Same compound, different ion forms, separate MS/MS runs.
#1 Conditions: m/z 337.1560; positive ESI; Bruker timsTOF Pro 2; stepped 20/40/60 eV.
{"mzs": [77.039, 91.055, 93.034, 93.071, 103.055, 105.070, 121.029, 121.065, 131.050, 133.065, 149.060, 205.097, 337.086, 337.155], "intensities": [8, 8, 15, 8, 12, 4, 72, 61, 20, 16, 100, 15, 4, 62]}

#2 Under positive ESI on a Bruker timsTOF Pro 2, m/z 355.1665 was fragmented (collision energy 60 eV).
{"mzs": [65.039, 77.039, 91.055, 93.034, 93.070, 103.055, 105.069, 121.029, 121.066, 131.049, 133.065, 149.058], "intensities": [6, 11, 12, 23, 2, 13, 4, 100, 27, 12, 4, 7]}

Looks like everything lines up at 354.1593 from 337.1560 as [M+H-H2O]+; 354.1592 from 355.1665 as [M+H]+ neutral.
FORMULA: C20H22N2O4
FRAGMENTS: from the [M+H]+ precursor, 131.049 C9H7O+, 121.066 C8H9O+, 121.029 C7H5O2+, 103.055 C8H7+, 93.034 C6H5O+
SMILES: CCOc1ccccc1C(=O)NCC(=O)NC1c2ccccc2CC1O
